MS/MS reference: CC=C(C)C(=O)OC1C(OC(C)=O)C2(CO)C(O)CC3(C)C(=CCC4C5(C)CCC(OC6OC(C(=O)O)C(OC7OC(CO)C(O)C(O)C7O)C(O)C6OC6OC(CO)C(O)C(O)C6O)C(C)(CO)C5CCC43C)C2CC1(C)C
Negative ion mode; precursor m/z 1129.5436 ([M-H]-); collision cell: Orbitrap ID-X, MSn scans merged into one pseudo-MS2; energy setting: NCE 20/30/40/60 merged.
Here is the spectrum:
#1 41.0031(8) <C2HO->
#2 51.0239(5) <C4H3->
#3 55.0188(27) <C3H3O->
#4 57.0344(2) <C3H5O->
#5 59.0136(20) <C2H3O2->
#6 68.9981(85) <C3HO2->
#7 71.0134(6) <C3H3O2->
#8 83.0138(2) <C4H3O2->
#9 85.0291(14) <C4H5O2->
#10 89.0238(11) <C3H5O3->
#11 95.0138(100) <C5H3O2->
#12 101.0240(8) <C4H5O3->
#13 113.0240(8) <C5H5O3->
#14 119.0344(6) <C4H7O4->
#15 139.0030(7)
